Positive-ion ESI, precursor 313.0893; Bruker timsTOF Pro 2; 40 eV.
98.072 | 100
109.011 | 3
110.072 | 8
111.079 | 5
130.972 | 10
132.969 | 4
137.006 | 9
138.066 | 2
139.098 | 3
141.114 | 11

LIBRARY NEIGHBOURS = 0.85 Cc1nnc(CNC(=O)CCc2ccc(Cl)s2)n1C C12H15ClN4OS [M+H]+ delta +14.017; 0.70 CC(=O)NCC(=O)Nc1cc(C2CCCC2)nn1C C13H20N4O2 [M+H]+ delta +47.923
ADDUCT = [M+H]+
NEUTRAL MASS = 312.0812
FORMULA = C13H17ClN4OS
PRECURSOR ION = C13H18ClN4OS+
GROUPS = amide; thiophene; aryl chloride
SMILES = Cc1nnc(CN(C)C(=O)CCc2ccc(Cl)s2)n1C
